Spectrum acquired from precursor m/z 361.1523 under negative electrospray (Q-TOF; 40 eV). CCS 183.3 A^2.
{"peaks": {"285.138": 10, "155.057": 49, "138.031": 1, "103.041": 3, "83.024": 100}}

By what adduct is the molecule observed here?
[M+HCOO]-
Formula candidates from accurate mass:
C10H26Cl2N6O (-1.3 ppm), C16H20N4O3 (+1.8 ppm), C14H22F2N4S (+2.4 ppm), C13H24ClF3N2O (+3.7 ppm), C11H26FN2O5P (-7.1 ppm); 36 CHNOPSFCl formulas within 10 ppm
Neutral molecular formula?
C16H20N4O3
Annotate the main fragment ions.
285.138 C15H17N4O2-, 155.057 C5H7N4O2-, 83.024 C3H3N2O-
What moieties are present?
alcohol, urea, benzene ring, pyrrolidine
Assigned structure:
Cc1nonc1CNC(=O)N1CCC(CO)(c2ccccc2)C1
